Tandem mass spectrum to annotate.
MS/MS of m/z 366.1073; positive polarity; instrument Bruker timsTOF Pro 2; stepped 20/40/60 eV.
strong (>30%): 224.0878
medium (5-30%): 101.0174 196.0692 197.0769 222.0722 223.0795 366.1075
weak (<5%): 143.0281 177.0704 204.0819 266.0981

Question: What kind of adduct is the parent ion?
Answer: [M+H]+
Question: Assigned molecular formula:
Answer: C20H16FN3OS
Question: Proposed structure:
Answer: O=C(CCc1c(-c2ccc(F)cc2)[nH]c2ccccc12)Nc1nccs1
